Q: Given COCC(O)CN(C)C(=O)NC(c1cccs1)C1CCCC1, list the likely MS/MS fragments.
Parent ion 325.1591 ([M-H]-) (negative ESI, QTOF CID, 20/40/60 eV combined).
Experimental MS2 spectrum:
82.9959	52 (C4H3S-)
84.0458	3 (C4H6NO-)
118.0875	26 (C5H12NO2-)
122.0620	3 (C7H8NO-)
206.0633	74 (C11H12NOS-)
325.1583	100 (C16H25N2O3S-)
Ion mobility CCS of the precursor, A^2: 179.4
